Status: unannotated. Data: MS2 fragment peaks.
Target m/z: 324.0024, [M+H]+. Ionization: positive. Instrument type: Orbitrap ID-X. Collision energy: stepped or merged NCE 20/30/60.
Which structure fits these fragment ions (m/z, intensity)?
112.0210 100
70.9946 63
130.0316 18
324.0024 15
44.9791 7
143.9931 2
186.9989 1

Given [M+H]+, one obtains M = 324.0024 - 1.0073 = 322.9951 Da.
Mass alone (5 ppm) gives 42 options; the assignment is C13H10ClN3OS2, error -0.8 ppm, RDBE 10.
Formulas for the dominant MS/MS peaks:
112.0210 C5H6NS+, loss of C8H5ClN2OS
44.9791 CHS+, loss of C12H10ClN3OS
Output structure Cc1nc(CSc2nnc(-c3ccc(Cl)cc3)o2)cs1, formula C13H10ClN3OS2.
